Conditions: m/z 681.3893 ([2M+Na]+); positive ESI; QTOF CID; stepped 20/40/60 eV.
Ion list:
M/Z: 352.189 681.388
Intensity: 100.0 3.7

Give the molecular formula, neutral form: C20H27NO3.
